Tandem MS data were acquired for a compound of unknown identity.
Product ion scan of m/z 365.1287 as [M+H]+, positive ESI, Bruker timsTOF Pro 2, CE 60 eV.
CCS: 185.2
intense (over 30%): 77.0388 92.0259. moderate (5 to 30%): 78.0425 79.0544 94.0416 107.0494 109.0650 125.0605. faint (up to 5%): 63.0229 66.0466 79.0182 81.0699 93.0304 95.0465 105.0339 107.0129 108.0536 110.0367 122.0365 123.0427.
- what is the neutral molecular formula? C16H20N4O4S
- Functional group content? methoxy; aniline nitrogen; nitrile; sulfonamide; benzene ring; pyrazole
- Structure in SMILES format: COc1ccc(OC)c(S(=O)(=O)Nc2nn(C(C)(C)C)cc2C#N)c1
